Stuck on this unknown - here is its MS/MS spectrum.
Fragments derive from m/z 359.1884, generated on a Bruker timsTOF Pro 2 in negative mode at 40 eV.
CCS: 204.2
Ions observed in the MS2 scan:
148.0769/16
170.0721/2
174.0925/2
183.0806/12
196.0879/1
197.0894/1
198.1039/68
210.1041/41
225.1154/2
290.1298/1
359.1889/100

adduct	[M-H]-
neutral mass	360.1950
precursor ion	C22H23N4O-
fragments	210.1041 C13H12N3-, 198.1039 C12H12N3-, 148.0769 C9H10NO-
formula	C22H24N4O
rdbe	13
groups	amide; benzene ring; piperidine
smiles	Cc1cc(C)cc(C(=O)N2CCC(c3nc(-c4ccccc4)n[nH]3)CC2)c1
